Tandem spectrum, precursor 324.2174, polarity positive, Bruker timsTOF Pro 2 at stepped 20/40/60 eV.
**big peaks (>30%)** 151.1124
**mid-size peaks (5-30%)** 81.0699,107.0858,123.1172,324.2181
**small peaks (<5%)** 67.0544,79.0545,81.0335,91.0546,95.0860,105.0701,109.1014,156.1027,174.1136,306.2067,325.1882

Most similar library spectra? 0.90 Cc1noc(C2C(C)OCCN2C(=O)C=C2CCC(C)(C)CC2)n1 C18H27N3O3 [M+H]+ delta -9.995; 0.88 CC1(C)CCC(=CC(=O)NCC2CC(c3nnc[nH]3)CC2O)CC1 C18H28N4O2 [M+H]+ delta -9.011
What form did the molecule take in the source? [M+H]+
Neutral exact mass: 323.2097
Possible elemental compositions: C18H29NO4 (+1.4 ppm), C16H31F2NOS (+2.1 ppm), C14H25N7O2 (+9.7 ppm); 16 CHNOPSFCl formulas within 10 ppm
Molecular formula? C18H29NO4
Major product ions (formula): 151.1124 C10H15O+, 123.1172 C9H15+, 107.0858 C8H11+, 81.0699 C6H9+, 79.0545 C6H7+
What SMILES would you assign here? CC1(C)CCC(=CC(=O)NCC(C(=O)O)C2CCOCC2)CC1
